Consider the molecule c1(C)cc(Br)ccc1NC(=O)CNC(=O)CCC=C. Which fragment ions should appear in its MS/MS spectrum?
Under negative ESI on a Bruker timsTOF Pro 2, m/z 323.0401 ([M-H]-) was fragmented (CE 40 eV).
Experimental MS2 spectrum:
78.9188   100 [Br-] | 97.0169   10 [C4H3NO2-] | 183.9766   65 [C7H7BrN-] | 222.9885   43 [C9H8BrN2-] | 240.9985   100 [C9H10BrN2O-]
Ion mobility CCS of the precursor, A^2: 172.8
